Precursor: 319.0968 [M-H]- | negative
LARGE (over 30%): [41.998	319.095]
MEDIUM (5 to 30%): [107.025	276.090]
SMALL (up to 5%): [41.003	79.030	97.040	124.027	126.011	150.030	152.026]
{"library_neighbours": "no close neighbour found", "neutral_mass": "320.1040", "candidate_formulas": "C15H17ClN4O2 (+0.2 ppm), C15H25ClOS2 (+1.7 ppm), C21H17FS (+1.8 ppm), C10H18Cl2N8 (+2.9 ppm); 34 CHNOPSFCl formulas within 5 ppm", "formula": "C15H17ClN4O2", "precursor_ion": "C15H16ClN4O2-", "smiles": "O=c1cc(CN2CCN(c3ccc(Cl)cc3)CC2)[nH]c(=O)[nH]1", "instrument": "Orbitrap ID-X, MSn scans merged into one pseudo-MS2", "collision_energy": "NCE 20/40/45/60 merged"}
